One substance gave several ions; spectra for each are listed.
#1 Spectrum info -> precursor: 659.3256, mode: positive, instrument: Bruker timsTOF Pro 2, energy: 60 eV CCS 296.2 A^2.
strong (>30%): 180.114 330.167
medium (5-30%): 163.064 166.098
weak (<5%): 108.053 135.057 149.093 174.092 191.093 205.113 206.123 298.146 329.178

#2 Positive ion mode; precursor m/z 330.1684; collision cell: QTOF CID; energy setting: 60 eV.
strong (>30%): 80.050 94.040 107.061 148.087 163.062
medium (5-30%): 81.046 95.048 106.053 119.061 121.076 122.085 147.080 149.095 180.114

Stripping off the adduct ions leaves 329.1592 from 659.3256 as [2M+H]+; 329.1611 from 330.1684 as [M+H]+.
1. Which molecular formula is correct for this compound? C15H19N7O2
2. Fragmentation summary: from the [M+H]+ precursor, 180.114 C9H14N3O+, 163.062 C7H7N4O+, 148.087 C8H10N3+, 107.061 C6H7N2+, 106.053 C6H6N2+
3. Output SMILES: COCc1nc(C)cc(N(C)Cc2nnc3c(=O)n(C)ccn23)n1
